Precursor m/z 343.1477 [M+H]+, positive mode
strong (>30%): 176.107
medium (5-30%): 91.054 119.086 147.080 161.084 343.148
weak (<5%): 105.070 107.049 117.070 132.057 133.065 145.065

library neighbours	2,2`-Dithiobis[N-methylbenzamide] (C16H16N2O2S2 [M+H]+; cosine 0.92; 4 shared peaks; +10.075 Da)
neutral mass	342.1402
formula	C19H22N2O2S
precursor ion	C19H23N2O2S+
fragments	176.107 C11H14NO+, 161.084 C10H11NO+, 147.080 C10H11O+, 133.065 C9H9O+, 119.086 C9H11+, 107.049 C7H7O+, 91.054 C7H7+
diagnostic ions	107.049 = hydroxybenzyl; 91.054 = benzyl/tropylium
smiles	CSc1cccc(NC(=O)CN2CCc3ccc(O)cc3CC2)c1
instrument	Orbitrap ID-X
collision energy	merged NCE 20/30/60
